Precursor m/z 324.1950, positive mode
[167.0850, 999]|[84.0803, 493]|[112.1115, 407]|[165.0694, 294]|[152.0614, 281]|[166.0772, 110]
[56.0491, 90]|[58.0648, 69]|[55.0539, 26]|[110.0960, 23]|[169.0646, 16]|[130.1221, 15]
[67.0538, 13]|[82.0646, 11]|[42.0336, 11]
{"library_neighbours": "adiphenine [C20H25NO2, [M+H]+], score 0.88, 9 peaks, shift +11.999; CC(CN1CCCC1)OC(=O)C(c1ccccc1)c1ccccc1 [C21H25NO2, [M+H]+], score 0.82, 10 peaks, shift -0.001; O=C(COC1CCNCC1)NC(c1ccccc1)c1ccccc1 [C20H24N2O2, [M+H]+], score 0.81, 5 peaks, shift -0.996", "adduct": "[M+H]+", "neutral_mass": "323.1885", "formula": "C21H25NO2", "smiles": "CCN1CCCC(OC(=O)C(c2ccccc2)c2ccccc2)C1", "name": "piperidolate", "instrument": "Orbitrap ID-X", "collision_energy": "NCE 60%"}
